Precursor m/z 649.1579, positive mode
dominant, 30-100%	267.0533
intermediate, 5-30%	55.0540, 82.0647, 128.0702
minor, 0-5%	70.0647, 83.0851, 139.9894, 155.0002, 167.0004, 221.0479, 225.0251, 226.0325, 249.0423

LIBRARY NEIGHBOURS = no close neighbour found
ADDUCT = [M+H]+
FORMULA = C29H34Cl2N6O3S2
FRAGMENTS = 267.0533 C12H12ClN2O3+, 128.0702 C6H10NO2+, 82.0647 C5H8N+, 55.0540 C4H7+
CLASS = Organoheterocyclic compounds > Diazinanes > Piperazines
NAME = Avatrombopag
SMILES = O=C(Nc1nc(-c2cc(Cl)cs2)c(N2CCN(C3CCCCC3)CC2)s1)c1cnc(N2CCC(C(=O)O)CC2)c(Cl)c1
INSTRUMENT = Orbitrap ID-X
COLLISION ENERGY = NCE 60%
